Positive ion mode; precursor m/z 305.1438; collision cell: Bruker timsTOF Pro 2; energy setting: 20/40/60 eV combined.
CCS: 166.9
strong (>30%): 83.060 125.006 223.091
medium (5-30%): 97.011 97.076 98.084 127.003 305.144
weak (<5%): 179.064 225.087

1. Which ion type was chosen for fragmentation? [M+H]+
2. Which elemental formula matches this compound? C15H20N4OS
3. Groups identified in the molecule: amide, tertiary amine, piperazine, thiophene, imidazole
4. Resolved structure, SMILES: Cc1ccsc1C(=O)N1CCN(C)C(c2nccn2C)C1
